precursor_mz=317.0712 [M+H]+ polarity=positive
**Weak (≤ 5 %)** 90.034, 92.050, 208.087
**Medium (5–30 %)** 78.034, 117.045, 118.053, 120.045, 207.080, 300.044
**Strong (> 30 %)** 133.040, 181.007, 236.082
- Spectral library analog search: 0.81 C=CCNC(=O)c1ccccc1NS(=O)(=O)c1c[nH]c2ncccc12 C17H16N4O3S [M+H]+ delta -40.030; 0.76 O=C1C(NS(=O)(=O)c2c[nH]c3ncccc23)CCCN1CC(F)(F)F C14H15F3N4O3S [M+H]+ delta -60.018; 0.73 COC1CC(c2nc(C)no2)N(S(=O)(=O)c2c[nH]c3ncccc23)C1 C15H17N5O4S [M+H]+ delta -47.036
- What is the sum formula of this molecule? C14H12N4O3S
- Give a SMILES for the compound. S(=O)(=O)(Nc1ccccc1C(N)=O)c1c[nH]c2ncccc12
- Instrument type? Bruker timsTOF Pro 2
- Collision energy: stepped 20/40/60 eV
- CCS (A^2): 169.1
